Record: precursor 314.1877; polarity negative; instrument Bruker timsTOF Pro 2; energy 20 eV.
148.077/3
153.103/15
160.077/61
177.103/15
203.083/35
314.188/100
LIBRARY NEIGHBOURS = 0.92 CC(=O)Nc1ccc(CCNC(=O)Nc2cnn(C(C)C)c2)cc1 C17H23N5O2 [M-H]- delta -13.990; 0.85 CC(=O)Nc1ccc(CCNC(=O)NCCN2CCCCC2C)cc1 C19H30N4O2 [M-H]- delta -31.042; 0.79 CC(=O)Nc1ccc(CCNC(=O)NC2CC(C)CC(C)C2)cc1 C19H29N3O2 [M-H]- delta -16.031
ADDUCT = [M-H]-
CANDIDATE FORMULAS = C18H25N3O2 (+0.9 ppm), C11H25N9S (-1.2 ppm), C13H25F4N3O (+5.1 ppm), C14H21N9 (+9.5 ppm); 18 CHNOPSFCl formulas within 10 ppm
FORMULA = C18H25N3O2
PRECURSOR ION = C18H24N3O2-
SMILES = CC(=O)Nc1ccc(CCNC(=O)NC(C2CC2)C2CC2)cc1
